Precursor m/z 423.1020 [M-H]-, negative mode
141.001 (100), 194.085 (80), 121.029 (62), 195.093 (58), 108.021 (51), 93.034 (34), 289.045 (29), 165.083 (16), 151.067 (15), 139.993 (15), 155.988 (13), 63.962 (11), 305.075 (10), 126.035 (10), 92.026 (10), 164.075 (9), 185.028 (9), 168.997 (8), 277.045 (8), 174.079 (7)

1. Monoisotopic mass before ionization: 424.1104
2. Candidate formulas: C21H26FO2PS2 (-0.7 ppm), C19H21FN2O6S (-2.7 ppm), C18H27F2O3PS2 (-3.4 ppm); 130 CHNOPSFCl formulas within 5 ppm
3. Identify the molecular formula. C19H21FN2O6S
4. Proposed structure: CCOc1ccc(S(=O)(=O)Nc2cc(F)cc(N3CCOCC3)c2)cc1C(=O)O
5. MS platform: Orbitrap ID-X
6. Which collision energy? 60% (normalized)
